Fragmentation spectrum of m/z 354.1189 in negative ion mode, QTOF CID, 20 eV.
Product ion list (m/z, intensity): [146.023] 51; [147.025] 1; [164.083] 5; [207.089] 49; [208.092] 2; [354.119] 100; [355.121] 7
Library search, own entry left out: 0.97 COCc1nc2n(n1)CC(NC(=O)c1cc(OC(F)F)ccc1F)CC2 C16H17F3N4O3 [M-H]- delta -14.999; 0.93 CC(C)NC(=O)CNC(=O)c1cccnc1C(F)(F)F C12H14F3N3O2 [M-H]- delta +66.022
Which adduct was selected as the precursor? [M-H]-
Enter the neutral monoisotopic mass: 355.1256
Deduce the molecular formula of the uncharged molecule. C15H16F3N5O2
Detected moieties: amide; methoxy; pyridine; trifluoromethyl
State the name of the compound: N-[2-(methoxymethyl)-5H,6H,7H,8H-[1,2,4]triazolo[1,5-a]pyridin-6-yl]-2-(trifluoromethyl)pyridine-3-carboxamide
Tentative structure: COCc1nc2n(n1)CC(NC(=O)c1cccnc1C(F)(F)F)CC2
